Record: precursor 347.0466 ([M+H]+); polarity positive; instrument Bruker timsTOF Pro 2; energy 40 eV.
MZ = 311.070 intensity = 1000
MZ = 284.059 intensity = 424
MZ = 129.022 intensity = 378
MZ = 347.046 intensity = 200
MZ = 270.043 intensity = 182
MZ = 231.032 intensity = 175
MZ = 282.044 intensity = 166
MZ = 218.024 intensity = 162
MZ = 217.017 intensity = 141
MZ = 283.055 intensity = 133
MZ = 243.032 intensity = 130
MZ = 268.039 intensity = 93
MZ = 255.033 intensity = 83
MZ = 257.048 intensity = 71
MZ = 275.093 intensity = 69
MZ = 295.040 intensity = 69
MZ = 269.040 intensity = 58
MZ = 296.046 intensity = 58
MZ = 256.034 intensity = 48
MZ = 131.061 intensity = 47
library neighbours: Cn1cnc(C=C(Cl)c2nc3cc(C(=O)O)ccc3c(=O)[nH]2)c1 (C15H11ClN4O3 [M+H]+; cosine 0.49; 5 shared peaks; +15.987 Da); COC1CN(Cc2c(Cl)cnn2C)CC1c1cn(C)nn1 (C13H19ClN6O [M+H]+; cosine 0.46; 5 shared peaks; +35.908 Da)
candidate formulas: C16H12Cl2N4O (+1.5 ppm), C14H11ClN6OS (-3.0 ppm), C17H4F2N6O (-6.2 ppm), C18H10F3O2P (+6.6 ppm), C7H15Cl2F3N4O4 (-8.4 ppm); 134 CHNOPSFCl formulas within 10 ppm
formula: C16H12Cl2N4O
rdbe: 12
smiles: c12nc3cc(Cl)ccc3c(=O)n1CCC2=Cc1c(Cl)cnn1C
name: 6-chloro-3-[(4-chloro-1-methyl-1H-pyrazol-5-yl)methylidene]-1H,2H,3H,9H-pyrrolo[2,1-b]quinazolin-9-one
